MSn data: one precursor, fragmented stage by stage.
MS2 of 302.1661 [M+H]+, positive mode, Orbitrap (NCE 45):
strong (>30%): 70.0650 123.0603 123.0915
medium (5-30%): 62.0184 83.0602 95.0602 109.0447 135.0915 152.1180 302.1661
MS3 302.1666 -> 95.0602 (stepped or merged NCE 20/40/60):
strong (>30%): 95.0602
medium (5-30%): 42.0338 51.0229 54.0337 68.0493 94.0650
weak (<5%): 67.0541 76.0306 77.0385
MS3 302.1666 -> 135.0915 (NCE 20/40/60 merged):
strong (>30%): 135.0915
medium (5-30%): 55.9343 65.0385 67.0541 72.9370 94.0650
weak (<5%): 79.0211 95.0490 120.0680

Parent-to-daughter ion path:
C17H21FN3O+ -(C12H14FNO)-> C5H7N2+
C17H21FN3O+ -(C9H10FNO)-> C8H11N2+
Q: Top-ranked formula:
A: C17H20FN3O
Q: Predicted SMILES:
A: Cc1nccn1CC1CN(C(=O)CCc2ccccc2F)C1
